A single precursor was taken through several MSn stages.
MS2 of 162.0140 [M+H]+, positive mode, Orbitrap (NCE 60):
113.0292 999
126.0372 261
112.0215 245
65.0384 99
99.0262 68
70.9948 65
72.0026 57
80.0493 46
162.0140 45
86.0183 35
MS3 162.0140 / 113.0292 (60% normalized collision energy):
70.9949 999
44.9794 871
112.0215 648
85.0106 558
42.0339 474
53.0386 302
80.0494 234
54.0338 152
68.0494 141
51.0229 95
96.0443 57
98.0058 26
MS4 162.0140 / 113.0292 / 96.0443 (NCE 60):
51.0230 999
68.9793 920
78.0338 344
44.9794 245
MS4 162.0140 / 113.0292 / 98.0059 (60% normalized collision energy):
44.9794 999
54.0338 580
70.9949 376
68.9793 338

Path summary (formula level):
C6H9ClNS+, minus CH2Cl gives C5H7NS+, minus CH3 gives C4H4NS+
{"formula": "C6H8ClNS", "smiles": "Cc1ncsc1CCCl", "name": "Clomethiazole"}
